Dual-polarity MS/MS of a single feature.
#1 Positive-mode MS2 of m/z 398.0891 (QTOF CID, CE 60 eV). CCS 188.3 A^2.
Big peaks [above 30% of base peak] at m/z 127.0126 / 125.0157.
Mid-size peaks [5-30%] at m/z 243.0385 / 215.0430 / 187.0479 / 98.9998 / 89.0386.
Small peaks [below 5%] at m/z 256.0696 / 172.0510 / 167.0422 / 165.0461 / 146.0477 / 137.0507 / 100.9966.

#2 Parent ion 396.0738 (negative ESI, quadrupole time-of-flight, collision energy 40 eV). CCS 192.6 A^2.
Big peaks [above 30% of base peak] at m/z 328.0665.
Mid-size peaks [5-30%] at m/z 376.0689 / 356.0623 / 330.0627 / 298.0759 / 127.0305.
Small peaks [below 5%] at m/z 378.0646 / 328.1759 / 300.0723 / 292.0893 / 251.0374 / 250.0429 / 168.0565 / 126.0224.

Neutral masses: 397.0818 from 398.0891 as [M+H]+, 397.0811 from 396.0738 as [M-H]-.
- Assigned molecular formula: C18H15ClF3N3O2
- Determine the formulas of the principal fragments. from the [M+H]+ precursor, 215.0430 C9H6F3N2O+; 187.0479 C8H6F3N2+; 89.0386 C7H5+
- Propose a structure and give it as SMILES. CN(Cc1ccccc1Cl)C(=O)c1ccc2c(c1)[nH]c(=O)n2CC(F)(F)F
